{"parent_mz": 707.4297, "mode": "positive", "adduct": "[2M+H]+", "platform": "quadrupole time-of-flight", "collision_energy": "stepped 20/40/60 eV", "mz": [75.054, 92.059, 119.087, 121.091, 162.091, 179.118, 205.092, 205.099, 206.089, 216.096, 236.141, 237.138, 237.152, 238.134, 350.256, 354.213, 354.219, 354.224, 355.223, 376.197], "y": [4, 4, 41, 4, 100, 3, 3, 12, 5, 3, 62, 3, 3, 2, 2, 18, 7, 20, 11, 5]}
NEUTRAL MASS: 353.2103
FORMULA: C21H27N3O2
FRAGMENTS: 354.219 C21H28N3O2+, 236.141 C12H18N3O2+, 205.099 C11H13N2O2+, 162.091 C10H12NO+, 119.087 C9H11+, 75.054 C2H7N2O+
GROUPS: amide; urea; benzene ring
SMILES: CC(=O)Nc1cccc(C(C)NC(=O)N(C)C(C)c2ccc(C)cc2)c1
